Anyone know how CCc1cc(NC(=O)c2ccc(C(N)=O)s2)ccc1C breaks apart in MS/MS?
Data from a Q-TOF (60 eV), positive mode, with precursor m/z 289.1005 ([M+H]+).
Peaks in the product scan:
m/z: 110.990; 82.995; 153.996; 91.055; 77.038
Relative intensity: 100; 28; 10; 6; 2
CCS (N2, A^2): 172.4
